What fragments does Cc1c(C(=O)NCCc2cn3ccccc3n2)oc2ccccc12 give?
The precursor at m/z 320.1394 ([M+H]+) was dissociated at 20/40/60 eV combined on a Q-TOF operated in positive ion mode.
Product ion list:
major, over 30%: 145.077 [C9H9N2+],320.141 [C19H18N3O2+]. moderate, 5 to 30%: 78.036,103.055 [C8H7+],159.045 [C10H7O2+],188.083 [C10H10N3O+]. minor, up to 5%: 77.040 [C6H5+],132.069 [C8H8N2+],302.131 [C19H16N3O+].
